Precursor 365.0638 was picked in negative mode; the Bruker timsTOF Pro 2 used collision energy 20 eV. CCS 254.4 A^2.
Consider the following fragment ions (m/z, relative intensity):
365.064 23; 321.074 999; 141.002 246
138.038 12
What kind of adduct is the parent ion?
[M-H]-
Which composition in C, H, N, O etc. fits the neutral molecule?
C16H18N2O4S2
Elucidated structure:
OC(=O)c1sccc1CN1CCN(S(=O)(=O)c2ccccc2)CC1
Identified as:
3-{[4-(benzenesulfonyl)piperazin-1-yl]methyl}thiophene-2-carboxylic acid
